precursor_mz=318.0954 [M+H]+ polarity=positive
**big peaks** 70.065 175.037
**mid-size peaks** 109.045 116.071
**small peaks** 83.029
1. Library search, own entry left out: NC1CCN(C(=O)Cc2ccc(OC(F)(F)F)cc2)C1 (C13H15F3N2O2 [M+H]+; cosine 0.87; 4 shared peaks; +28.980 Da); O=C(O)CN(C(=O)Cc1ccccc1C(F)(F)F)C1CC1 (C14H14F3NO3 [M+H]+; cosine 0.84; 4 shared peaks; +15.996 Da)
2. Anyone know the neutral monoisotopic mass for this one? 317.0875
3. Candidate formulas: C7H14F3N7O2S (-0.2 ppm), C14H14F3NO4 (+2.0 ppm), C7H11F4N7O3 (+6.9 ppm), C17H11N5O2 (-9.9 ppm); 61 CHNOPSFCl formulas within 10 ppm
4. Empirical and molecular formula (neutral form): C14H14F3NO4
5. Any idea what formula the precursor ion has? C14H15F3NO4+
6. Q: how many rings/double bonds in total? 7
7. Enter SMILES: O=C(O)C1CCCN1C(=O)Cc1cccc(OC(F)(F)F)c1
8. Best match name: 1-{2-[3-(trifluoromethoxy)phenyl]acetyl}pyrrolidine-2-carboxylic acid
9. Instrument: Bruker timsTOF Pro 2
10. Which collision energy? 40 eV
11. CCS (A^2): 168.0
